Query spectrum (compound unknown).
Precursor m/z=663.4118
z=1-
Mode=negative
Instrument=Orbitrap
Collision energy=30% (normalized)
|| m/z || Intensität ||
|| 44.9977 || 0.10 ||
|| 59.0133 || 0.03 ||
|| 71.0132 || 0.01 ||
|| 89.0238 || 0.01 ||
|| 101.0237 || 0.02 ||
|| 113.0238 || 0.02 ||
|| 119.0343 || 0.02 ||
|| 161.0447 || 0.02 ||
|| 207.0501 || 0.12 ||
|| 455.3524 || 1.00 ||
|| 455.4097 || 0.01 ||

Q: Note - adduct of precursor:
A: [M+HCOO]-
Q: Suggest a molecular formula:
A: C36H58O8
Q: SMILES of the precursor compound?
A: CC1(C)CCC2(C(=O)OC3OC(CO)C(O)C(O)C3O)CCC3(C)C(=CCC4C5(C)CCC(O)C(C)(C)C5CCC43C)C2C1
